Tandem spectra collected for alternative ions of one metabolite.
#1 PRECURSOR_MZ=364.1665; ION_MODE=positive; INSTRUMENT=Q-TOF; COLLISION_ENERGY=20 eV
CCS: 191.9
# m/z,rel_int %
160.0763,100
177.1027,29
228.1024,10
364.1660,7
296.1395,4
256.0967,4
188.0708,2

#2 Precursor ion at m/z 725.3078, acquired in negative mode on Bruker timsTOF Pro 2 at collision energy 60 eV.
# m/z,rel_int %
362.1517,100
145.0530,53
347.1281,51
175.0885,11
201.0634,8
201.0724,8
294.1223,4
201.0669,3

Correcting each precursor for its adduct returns 363.1592 from 364.1665 as [M+H]+, 363.1575 from 725.3078 as [2M-H]-.
formula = C21H21N3O3
fragments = from the [2M-H]- precursor, 362.1517 C21H20N3O3-; 175.0885 C10H11N2O-
smiles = COc1ccc2[nH]cc(CC(=O)Nc3cccc(NC(=O)C4CC4)c3)c2c1
